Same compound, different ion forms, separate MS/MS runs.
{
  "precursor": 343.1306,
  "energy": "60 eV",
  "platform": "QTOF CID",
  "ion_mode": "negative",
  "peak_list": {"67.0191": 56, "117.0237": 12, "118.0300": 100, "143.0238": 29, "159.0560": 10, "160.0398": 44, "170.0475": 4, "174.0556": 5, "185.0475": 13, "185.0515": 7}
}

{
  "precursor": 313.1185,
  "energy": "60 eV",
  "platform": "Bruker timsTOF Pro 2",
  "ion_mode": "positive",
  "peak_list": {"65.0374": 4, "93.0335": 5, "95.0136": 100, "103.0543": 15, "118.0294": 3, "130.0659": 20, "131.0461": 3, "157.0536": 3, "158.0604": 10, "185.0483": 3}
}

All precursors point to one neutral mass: 344.1379 from 343.1306 as [M-H]-, 344.1374 from 313.1185 as [M+H-CH3OH]+.
{"formula": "C18H20N2O5", "fragments": "from the [M-H]- precursor, 174.0556 C10H8NO2-; 143.0238 C8H3N2O-; 118.0300 C7H4NO-; 117.0237 C7H3NO-; 67.0191 C4H3O-", "smiles": "CCC(C)(NC(=O)c1cccc(NC(=O)c2ccco2)c1)C(=O)OC", "name": "methyl 2-{[3-(furan-2-amido)phenyl]formamido}-2-methylbutanoate"}
